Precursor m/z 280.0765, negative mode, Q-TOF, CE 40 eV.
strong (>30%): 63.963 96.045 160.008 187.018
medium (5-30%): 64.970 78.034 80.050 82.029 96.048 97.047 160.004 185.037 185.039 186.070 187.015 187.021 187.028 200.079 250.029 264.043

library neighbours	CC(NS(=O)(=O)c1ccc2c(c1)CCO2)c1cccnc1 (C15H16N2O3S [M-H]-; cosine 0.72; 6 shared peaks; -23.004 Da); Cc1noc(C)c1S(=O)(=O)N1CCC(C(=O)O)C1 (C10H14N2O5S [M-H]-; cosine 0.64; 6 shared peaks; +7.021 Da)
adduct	[M-H]-
formula	C12H15N3O3S
rdbe	7
smiles	Cc1noc(C)c1S(=O)(=O)NC(C)c1ccccn1
